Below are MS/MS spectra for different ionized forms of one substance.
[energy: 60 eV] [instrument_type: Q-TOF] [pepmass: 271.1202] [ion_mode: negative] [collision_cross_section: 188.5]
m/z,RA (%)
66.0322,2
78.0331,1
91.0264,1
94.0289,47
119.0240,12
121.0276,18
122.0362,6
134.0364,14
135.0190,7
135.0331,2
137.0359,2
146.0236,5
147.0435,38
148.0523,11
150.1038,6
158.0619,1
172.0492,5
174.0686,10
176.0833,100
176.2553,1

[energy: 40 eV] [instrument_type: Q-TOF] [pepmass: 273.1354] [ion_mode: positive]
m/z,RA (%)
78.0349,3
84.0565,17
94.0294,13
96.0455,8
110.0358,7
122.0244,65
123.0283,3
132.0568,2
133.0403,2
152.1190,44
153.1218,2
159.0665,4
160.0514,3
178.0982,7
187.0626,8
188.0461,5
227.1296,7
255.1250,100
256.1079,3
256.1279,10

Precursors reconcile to 272.1275 from 271.1202 as [M-H]-, 272.1281 from 273.1354 as [M+H]+.
1. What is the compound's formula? C14H16N4O2
2. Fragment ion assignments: from the [M-H]- precursor, 176.0833 C9H10N3O-, 148.0523 C7H6N3O-, 134.0364 C6H4N3O-, 119.0240 C6H3N2O-, 94.0289 C5H4NO-
3. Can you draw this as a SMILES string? O=C(Nc1cc(C2CCCC2)[nH]n1)c1ccc(O)nc1
